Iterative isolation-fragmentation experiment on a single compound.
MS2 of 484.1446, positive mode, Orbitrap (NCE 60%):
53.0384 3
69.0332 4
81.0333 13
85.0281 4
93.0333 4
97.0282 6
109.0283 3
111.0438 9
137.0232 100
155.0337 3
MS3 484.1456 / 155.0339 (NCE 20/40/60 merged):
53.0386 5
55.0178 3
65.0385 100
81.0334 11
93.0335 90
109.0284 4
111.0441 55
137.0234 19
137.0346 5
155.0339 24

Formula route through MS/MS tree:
C21H26NO12+, minus C14H19NO8 gives C7H7O4+
Q: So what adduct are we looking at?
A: [M+NH4]+
Q: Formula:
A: C21H22O12
Q: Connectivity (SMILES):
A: COc1cc(C(=O)O)ccc1OC1OC(COC(=O)c2ccc(O)c(O)c2)C(O)C(O)C1O
